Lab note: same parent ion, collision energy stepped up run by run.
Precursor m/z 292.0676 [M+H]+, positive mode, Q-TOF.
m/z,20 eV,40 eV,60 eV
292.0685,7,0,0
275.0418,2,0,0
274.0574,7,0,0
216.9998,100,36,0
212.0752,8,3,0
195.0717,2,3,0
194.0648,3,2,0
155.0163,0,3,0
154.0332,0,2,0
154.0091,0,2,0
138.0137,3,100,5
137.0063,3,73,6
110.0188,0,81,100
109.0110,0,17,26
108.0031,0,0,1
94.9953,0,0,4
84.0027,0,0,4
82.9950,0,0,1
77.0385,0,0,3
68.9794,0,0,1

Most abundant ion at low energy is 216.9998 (C8H9O3S2+); at high energy it is 110.0188 (C6H6S+).
Fragment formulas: 216.9998 C8H9O3S2+; 138.0137 C7H6OS+; 137.0063 C7H5OS+; 110.0188 C6H6S+; 109.0110 C6H5S+
Candidate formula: C11H17NO4S2
Molecular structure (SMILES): Cc1sc(C(=O)NCC(C)O)cc1CS(C)(=O)=O
Which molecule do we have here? N-[(2R)-2-hydroxypropyl]-4-(methanesulfonylmethyl)-5-methylthiophene-2-carboxamide
